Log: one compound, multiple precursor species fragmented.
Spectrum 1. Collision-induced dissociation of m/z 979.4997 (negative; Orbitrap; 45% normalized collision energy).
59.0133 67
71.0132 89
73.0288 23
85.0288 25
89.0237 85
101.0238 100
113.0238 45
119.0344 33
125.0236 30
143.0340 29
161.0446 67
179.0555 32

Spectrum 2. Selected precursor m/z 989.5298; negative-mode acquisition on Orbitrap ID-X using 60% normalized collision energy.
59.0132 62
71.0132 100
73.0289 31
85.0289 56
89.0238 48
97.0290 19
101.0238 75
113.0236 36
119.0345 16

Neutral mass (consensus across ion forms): 944.5303 from 979.4997 as [M+Cl]-; 944.5316 from 989.5298 as [M+HCOO]-
{"formula": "C48H80O18", "fragments": "from the [M+HCOO]- precursor, 101.0238 C4H5O3-; 89.0238 C3H5O3-; 85.0289 C4H5O2-; 71.0132 C3H3O2-; 59.0132 C2H3O2-", "smiles": "CC1OC(OC2C(COC3OC(CO)C(O)C(O)C3O)OC(OC3CCC4(C)C(CCC5(C)C4CC=C4C6CC(C)(C)CCC6(CO)C(O)CC45C)C3(C)CO)C(O)C2O)C(O)C(O)C1O", "name": "Nepasaikosaponin k"}
